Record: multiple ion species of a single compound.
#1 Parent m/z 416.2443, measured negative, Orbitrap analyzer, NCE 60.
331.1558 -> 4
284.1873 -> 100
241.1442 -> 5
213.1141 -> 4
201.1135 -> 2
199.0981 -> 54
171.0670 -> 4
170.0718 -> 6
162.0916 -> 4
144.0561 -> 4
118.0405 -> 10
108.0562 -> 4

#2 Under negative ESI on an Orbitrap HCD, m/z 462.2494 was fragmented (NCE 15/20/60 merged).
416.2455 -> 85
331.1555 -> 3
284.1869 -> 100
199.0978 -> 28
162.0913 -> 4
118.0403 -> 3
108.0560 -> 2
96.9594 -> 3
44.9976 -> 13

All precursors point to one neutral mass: 417.2516 from 416.2443 as [M-H]-, 417.2512 from 462.2494 as [M+HCOO]-.
{"formula": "C25H31N5O", "fragments": "from the [M+HCOO]- precursor, 284.1869 C16H22N5-; 199.0978 C11H11N4-; 162.0913 C10H12NO-; 118.0403 C6H4N3-", "class": "Organoheterocyclic compounds / Piperidines", "smiles": "O=C(CCc1ccccc1)N1CCCC2(C1)Nc1cccnc1N=C2NC1CCCC1"}
